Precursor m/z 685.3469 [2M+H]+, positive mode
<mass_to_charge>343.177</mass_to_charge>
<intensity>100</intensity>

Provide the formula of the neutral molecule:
C18H22N4O3
Rings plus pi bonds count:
10
Which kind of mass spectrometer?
Bruker timsTOF Pro 2
Collision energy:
40 eV
Collision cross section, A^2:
258.6
